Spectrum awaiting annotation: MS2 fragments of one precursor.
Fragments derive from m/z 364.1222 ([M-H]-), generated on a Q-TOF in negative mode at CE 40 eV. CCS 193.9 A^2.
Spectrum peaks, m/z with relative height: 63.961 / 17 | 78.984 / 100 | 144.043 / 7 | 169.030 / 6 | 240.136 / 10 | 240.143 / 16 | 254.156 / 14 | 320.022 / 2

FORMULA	C18H23NO5S
SMILES	CS(=O)(=O)Cc1ccc(C(=O)N2C(C(=O)O)CC3CCCCC32)cc1
